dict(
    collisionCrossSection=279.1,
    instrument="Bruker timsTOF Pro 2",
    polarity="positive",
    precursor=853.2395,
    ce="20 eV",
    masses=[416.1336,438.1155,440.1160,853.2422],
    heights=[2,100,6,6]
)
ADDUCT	[2M+Na]+
FORMULA	C22H22FNO4S
